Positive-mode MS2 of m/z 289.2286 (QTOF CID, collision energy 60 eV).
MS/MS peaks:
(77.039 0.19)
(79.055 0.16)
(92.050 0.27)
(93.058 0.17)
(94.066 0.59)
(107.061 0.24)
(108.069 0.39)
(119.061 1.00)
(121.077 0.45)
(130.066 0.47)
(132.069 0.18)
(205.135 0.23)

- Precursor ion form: [M+H]+
- Monoisotopic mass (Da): 288.2202
- Elemental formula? C18H28N2O
- Annotate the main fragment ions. 130.066 C9H8N+; 119.061 C7H7N2+; 94.066 C6H8N+
- What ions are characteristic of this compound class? 77.039 = phenyl
- Deduced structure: CC(Nc1ccccc1N1CCC(CO)CC1)C1CCC1
